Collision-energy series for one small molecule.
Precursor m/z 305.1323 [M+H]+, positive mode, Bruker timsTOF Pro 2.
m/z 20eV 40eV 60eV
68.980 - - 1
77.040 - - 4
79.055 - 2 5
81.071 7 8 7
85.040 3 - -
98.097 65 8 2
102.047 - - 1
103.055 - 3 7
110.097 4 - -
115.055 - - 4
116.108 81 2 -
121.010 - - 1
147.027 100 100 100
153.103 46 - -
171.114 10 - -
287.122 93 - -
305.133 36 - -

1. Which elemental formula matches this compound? C16H20N2O2S
2. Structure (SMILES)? O=C(NCc1cc2ccccc2s1)NCC1CCCC1O
3. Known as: 1-[(1-benzothiophen-2-yl)methyl]-3-[(2-hydroxycyclopentyl)methyl]urea
